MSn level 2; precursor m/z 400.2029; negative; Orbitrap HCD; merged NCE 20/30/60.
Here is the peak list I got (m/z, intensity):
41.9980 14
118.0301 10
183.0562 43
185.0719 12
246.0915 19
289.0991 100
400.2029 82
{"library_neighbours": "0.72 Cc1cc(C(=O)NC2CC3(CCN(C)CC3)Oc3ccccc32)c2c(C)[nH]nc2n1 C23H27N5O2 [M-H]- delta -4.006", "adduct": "[M-H]-", "neutral_mass": "401.2103", "formula": "C25H27N3O2", "fragments": "289.0991 C18H13N2O2-; 246.0915 C17H12NO-; 185.0719 C11H9N2O-; 183.0562 C11H7N2O-; 118.0301 C7H4NO-; 41.9980 CNO-", "diagnostic_ions": "41.9980 = cyanate", "smiles": "Cc1nc2ccccc2cc1C(=O)NC1CC2(CCN(C)CC2)Oc2ccccc21"}
